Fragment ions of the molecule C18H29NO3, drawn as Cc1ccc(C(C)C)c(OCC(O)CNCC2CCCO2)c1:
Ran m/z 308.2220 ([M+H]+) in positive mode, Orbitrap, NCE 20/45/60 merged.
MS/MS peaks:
```text
[67.0540] 6 "C5H7+"
[70.0649] 15 "C4H8N+"
[85.0646] 15 "C5H9O+"
[114.0913] 9 "C6H12NO+"
[147.0803] 9 "C10H11O+"
[158.1175] 9 "C8H16NO2+"
[189.1275] 8 "C13H17O+"
[308.2221] 100 "C18H30NO3+"
```
